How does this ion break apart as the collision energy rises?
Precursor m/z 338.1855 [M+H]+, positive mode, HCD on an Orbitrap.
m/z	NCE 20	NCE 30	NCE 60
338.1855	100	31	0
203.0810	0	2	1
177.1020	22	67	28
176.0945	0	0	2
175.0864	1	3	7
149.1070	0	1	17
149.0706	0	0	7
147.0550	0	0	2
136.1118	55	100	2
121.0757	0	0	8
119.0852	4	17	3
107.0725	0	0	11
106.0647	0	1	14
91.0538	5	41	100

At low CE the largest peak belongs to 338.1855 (C20H24N3O2+); by high CE, 91.0538 (C7H7+) is largest.
1. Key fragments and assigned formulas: 177.1020 C10H13N2O+; 149.1070 C9H13N2+; 136.1118 C9H14N+; 119.0852 C9H11+; 107.0725 C7H9N+; 106.0647 C7H8N+; 91.0538 C7H7+
2. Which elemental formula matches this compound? C20H23N3O2
3. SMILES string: CCN1C(=O)Cc2cc(NC(=O)NCCCc3ccccc3)ccc21
